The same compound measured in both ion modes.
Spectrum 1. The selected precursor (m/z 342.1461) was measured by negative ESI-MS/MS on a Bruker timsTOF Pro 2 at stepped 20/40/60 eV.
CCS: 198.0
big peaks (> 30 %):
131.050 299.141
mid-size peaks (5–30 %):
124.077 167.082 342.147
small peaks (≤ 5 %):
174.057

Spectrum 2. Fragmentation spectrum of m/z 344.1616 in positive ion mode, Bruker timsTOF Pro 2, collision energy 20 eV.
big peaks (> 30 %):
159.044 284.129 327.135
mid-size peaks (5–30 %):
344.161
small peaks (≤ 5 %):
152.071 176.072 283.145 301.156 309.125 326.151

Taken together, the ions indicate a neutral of 343.1534 from 342.1461 as [M-H]-, 343.1543 from 344.1616 as [M+H]+.
Neutral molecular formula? C18H21N3O4
Main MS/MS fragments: from the [M-H]- precursor, 299.141 C17H19N2O3-; 167.082 C8H11N2O2-; 131.050 C9H7O-; 124.077 C7H10NO-
2D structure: Cc1cccc2cc(C(=O)NC3CCC(C(=O)NC(N)=O)CC3)oc12
Assigned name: N-{4-[(carbamoylamino)carbonyl]cyclohexyl}-7-methyl-1-benzofuran-2-carboxamide
